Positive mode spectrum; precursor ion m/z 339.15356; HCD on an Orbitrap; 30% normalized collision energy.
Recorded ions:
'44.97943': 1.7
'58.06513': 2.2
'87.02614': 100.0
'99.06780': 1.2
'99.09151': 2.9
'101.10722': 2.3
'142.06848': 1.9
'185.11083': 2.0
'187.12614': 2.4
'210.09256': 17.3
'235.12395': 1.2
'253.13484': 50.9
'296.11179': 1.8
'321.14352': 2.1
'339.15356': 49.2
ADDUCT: [M+H]+
FORMULA: C17H23FN2O2S
GROUPS: amide; tertiary amine; thioether; benzene ring; aryl fluoride
SMILES: C1CCN(C2CCSC2)CCN1C(=O)COc1ccccc1F
